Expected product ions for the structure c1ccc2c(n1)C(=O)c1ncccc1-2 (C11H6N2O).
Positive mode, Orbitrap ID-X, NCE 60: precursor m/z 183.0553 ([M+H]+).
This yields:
S 30-100%: 128.049,155.060,183.055. M 5-30%: 95.049,96.044,119.049,129.045.
